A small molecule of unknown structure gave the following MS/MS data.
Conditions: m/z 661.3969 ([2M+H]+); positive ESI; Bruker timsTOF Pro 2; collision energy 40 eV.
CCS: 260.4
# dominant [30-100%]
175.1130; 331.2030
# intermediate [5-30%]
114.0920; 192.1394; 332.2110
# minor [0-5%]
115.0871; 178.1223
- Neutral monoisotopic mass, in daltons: 330.1943
- Looking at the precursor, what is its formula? C38H53N4O6+
- Peak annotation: 331.2030 C19H27N2O3+; 192.1394 C12H18NO+; 175.1130 C12H15O+
- Which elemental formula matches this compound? C19H26N2O3
- Which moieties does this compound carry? methoxy; urea; benzene ring
- SMILES: COc1ccc2c(c1)CCCC2CNC(=O)NC1CC2CCC1O2
